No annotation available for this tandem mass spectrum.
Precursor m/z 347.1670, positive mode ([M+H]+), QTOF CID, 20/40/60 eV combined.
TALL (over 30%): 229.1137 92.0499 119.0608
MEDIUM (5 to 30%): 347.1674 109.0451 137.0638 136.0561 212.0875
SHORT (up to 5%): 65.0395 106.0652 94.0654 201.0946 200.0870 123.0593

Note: [M+H]+ assumed; M = 347.1670 - 1.0073 = 346.1597 Da.
10 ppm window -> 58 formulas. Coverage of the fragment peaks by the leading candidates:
C21H19FN4 +1.0 ppm, 98%
C18H20F2N4O -2.3 ppm, 100%
C13H23FN6O2S +2.9 ppm, 100%
Fragments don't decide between C21H19FN4 and C18H20F2N4O here. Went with C21H19FN4 (+1.0 ppm, RDBE 14).
Key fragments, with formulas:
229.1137 C14H14FN2+, loss of C7H6N2
137.0638 C8H8FN+, loss of C13H12N3
119.0608 C7H7N2+, loss of C14H13FN2
109.0451 C7H6F+, loss of C14H14N4; fluorobenzyl
92.0499 C6H6N+, loss of C15H14FN3
Possible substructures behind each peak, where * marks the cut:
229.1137 *CC(NCc1ccncc1)c1ccc(F)cc1
119.0608 *n1cnc2ccccc21
109.0451 *C(*)c1ccc(F)cc1
92.0499 *Cc1ccncc1
Match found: C21H19FN4 / Fc1ccc(C(Cn2cnc3ccccc32)NCc2ccncc2)cc1
